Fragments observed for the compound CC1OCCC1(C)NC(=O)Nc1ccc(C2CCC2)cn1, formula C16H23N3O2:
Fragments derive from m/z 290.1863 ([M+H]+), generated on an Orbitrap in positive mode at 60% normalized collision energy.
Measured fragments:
#m/z | intensité
121.0757 | 1.00
147.0551 | 0.57
43.0177 | 0.20
175.0866 | 0.18
149.1072 | 0.14
122.0597 | 0.08
99.0801 | 0.08
104.0492 | 0.04
